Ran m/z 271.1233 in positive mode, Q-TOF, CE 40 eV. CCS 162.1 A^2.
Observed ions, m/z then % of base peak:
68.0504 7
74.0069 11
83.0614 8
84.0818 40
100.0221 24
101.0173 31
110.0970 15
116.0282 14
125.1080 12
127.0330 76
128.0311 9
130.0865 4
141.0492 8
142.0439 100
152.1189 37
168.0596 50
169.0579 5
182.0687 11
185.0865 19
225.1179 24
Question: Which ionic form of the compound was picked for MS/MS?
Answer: [M+H]+
Question: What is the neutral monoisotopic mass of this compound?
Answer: 270.1150
Question: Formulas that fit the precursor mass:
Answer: C11H18N4O2S (+3.6 ppm), C10H22O6S (+8.6 ppm), C14H20FO2P (-9.1 ppm); 25 CHNOPSFCl formulas within 10 ppm
Question: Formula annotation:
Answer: C11H18N4O2S
Question: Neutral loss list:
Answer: CH2O2 (formic acid (or H2O + CO)) to 225.1179
Question: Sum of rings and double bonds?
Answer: 5
Question: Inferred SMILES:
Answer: CCC(C(=O)O)N1CCN(c2nc(C)ns2)CC1
